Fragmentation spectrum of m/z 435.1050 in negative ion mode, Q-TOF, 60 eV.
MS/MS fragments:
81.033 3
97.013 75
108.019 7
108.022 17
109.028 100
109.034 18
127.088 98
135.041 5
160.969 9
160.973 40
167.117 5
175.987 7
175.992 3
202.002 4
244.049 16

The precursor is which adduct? [M-H]-. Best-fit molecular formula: C20H24N2O5S2. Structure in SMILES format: O=C(NCC1COc2ccccc2O1)C1CCCN(S(=O)(=O)c2ccc(C)s2)C1.
